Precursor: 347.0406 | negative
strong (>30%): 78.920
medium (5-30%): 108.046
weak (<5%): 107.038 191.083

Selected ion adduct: [M-H]-
Theoretical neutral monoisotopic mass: 348.0473
Top-ranked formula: C16H17BrN2O2
Formula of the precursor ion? C16H16BrN2O2-
What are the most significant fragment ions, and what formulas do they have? 191.083 C10H11N2O2-; 108.046 C6H6NO-; 78.920 Br-
Diagnostic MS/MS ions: 78.920 = bromide
Which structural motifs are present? amide, benzene ring, pyridine, aryl bromide
Elucidated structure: c1cccc(Br)c1C(C)(C)NC(=O)c1c[nH]c(C)cc1=O
MS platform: Bruker timsTOF Pro 2
Which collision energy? 60 eV
CCS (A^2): 174.4
